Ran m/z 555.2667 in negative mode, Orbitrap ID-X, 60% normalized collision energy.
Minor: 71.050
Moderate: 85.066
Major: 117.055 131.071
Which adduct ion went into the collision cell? [M+HCOO]-
Determine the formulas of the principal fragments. 131.071 C6H11O3-, 117.055 C5H9O3-, 85.066 C5H9O-
Mass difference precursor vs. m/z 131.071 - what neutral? C18H32O11
Which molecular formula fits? C23H42O12
rdbe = 3
What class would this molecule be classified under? Organic acids and derivatives > Peptidomimetics > Depsipeptides
Groups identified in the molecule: ester; alcohol
Write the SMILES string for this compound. CCC(C)C(O)C(=O)OC(C(=O)OC(C(=O)OCC(O)C(O)C(O)C(O)CO)C(C)CC)C(C)C
